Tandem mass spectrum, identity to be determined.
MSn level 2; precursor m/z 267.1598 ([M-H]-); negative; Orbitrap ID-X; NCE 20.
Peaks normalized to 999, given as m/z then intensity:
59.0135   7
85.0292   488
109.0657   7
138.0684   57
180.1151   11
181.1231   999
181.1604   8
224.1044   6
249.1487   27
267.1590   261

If [M-H]- is correct, the neutral compound is 267.1598 + 1.0073 = 268.1671 Da.
5 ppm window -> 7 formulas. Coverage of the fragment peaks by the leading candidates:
C15H24O4 -1.4 ppm, 99%
C9H25N4O3P +2.4 ppm, 99%
C8H21FN6O3 +4.3 ppm, 99%
Rather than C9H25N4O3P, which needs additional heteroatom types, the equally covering C15H24O4 is selected (-1.4 ppm, RDBE 4).
Annotated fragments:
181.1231 C11H17O2-, loss of C4H6O2
138.0684 C8H10O2-, loss of C7H13O2
85.0292 C4H5O2-, loss of C11H18O2
Substructure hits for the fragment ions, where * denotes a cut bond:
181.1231 *C1(C(=O)C(C)C)CCC(C)C(=O)C1
138.0684 *C(=O)C1(*)CCC(C)C(=O)C1
85.0292 *C(C)CC(=O)O
The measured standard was Acoric acid (C15H24O4), SMILES CC(C)C(=O)C1(C(C)CC(=O)O)CCC(C)C(=O)C1.
Name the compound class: Monoterpenoids
